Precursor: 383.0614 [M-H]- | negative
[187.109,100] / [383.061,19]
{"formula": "C16H21BrN2O4", "groups": "carboxylic acid, amide, tertiary amine, benzene ring, morpholine, aryl bromide", "smiles": "CN(CC(=O)O)CC1CN(C(=O)Cc2cccc(Br)c2)CCO1", "instrument": "Bruker timsTOF Pro 2", "collision_energy": "stepped 20/40/60 eV", "ccs": "181.2"}
